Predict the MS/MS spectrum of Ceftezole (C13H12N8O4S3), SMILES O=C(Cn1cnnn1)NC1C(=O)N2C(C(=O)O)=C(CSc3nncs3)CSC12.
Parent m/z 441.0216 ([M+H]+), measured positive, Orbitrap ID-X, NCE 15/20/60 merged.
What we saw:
97.0102 : 13 | 100.0502 : 15 | 107.0599 : 9 | 112.0211 : 11 | 112.0389 : 10 | 124.0211 : 15 | 139.0320 : 11 | 153.0479 : 19 | 156.0111 : 100 | 252.0437 : 11 | 295.0610 : 23 | 323.0554 : 41
